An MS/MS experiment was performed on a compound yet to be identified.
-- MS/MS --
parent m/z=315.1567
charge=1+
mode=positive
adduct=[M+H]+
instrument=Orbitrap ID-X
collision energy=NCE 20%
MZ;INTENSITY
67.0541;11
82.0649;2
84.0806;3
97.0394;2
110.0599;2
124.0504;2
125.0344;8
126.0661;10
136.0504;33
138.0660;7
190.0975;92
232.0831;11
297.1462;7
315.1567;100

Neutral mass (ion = [M+H]+): 315.1567 - 1.0073 = 314.1494 Da.
With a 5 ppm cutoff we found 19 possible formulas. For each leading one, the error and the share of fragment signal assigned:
C15H18N6O2 +1.0 ppm, 100%
C12H19FN6O3 -2.7 ppm, 94%
C10H19ClN10 +3.7 ppm, 67%
C13H23N4O3P -4.3 ppm, 91%
Taking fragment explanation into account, C15H18N6O2 ranks highest (+1.0 ppm; RDBE 10).
Interpreting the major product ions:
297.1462 C15H17N6O+, loss of water (H2O)
190.0975 C10H12N3O+, loss of C5H7N3O
138.0660 C6H8N3O+, loss of C9H11N3O
136.0504 C6H6N3O+, loss of C9H13N3O
126.0661 C5H8N3O+, loss of C10H11N3O
84.0806 C5H10N+, loss of C10H9N5O2; tetrahydropyridinium (piperidine type)
67.0541 C5H7+, loss of C10H12N6O2
Likely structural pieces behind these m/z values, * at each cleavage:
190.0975 *C1CCN(C(=O)c2cnccn2)CC1
138.0660 *C(*)Nc1nccnc1OC
126.0661 *Nc1nccnc1OC
84.0806 *C1CCN(*)CC1
Matched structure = 3-METHOXY-N-[1-(PYRAZINE-2-CARBONYL)PIPERIDIN-4-YL]PYRAZIN-2-AMINE, C15H18N6O2, COc1nccnc1NC1CCN(C(=O)c2cnccn2)CC1
